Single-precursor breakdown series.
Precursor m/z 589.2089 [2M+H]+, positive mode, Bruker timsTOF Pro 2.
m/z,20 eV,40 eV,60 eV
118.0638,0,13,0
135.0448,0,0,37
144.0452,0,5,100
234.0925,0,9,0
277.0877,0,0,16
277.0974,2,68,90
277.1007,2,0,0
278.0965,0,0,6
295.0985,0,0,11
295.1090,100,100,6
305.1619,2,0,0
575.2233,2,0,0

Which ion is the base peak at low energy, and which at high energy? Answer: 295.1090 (C17H15N2O3+) and 144.0452 (C9H6NO+), respectively.
Question: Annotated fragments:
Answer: 295.1090 C17H15N2O3+; 277.0974 C17H13N2O2+; 144.0452 C9H6NO+; 135.0448 C8H7O2+; 118.0638 C8H8N+
Question: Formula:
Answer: C17H14N2O3
Question: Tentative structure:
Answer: O=C(O)c1cccc(CNC(=O)c2ccc3[nH]ccc3c2)c1
